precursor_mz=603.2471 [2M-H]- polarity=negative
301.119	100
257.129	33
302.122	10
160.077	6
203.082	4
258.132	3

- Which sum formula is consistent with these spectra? C16H18N2O4
- Fragmentation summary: 301.119 C16H17N2O4-; 257.129 C15H17N2O2-; 160.077 C10H10NO-
- Number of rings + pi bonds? 9
- Structural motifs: carboxylic acid, amide, benzene ring, pyrrolidine
- Proposed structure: CC(=O)N1CCc2cc(C(=O)N3CCC(C(=O)O)C3)ccc21
- Instrument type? Bruker timsTOF Pro 2
- CE: stepped 20/40/60 eV
- Collision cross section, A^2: 231.9
